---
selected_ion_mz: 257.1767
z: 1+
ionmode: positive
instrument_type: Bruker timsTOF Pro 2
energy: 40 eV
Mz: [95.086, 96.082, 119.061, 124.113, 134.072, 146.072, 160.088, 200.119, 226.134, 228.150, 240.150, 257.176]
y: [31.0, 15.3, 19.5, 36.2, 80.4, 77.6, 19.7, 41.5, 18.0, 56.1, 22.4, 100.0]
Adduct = [M+H]+
Formula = C15H20N4
Name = 7-(1H-1,3-benzodiazol-2-yl)-2,7-diazaspiro[4.5]decane
Smiles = c1ccc2[nH]c(N3CCCC4(CCNC4)C3)nc2c1
